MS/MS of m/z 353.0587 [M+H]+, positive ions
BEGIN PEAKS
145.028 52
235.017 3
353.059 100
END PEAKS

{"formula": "C18H12N2O4S", "fragments": "145.028 C9H5O2+", "groups": "ester; amide; methoxy; benzene ring; furan; thiazole", "smiles": "C(=O)(OC)c1ccc2nc(NC(=O)c3cc4ccccc4o3)sc2c1", "name": "methyl 2-[(1-benzofuran-2-ylcarbonyl)amino]-1,3-benzothiazole-6-carboxylate", "instrument": "Orbitrap ID-X", "collision_energy": "20% (normalized)"}
